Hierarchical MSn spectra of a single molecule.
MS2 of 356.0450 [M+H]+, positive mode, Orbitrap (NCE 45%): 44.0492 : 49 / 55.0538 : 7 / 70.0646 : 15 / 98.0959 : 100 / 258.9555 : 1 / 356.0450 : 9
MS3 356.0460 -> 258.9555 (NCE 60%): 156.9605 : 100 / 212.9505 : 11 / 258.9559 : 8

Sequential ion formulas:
C16H16Cl2NO4+ -(C6H11N)-> C10H5Cl2O4+
Molecular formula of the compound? C16H15Cl2NO4
Inferred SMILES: CN1CCC(OC(=O)c2cc3cc(Cl)cc(Cl)c3oc2=O)CC1
